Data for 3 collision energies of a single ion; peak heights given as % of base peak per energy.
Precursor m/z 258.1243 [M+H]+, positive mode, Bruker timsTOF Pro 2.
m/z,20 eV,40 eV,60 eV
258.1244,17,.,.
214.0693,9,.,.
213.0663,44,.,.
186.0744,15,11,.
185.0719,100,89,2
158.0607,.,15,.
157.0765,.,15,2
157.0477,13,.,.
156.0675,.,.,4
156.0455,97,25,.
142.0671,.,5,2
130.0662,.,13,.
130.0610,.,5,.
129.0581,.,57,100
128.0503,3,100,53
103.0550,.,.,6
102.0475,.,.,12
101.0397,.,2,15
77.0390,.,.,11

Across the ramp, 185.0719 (C11H9N2O+) is the base peak at the low end and 129.0581 (C9H7N+) at the high end.
1. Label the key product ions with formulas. 213.0663 C12H9N2O2+; 185.0719 C11H9N2O+; 158.0607 C10H8NO+; 157.0765 C10H9N2+; 156.0455 C10H6NO+; 130.0662 C9H8N+; 129.0581 C9H7N+; 128.0503 C9H6N+
2. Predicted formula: C14H15N3O2
3. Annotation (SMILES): CN(C)C(=O)CNC(=O)c1cncc2ccccc12
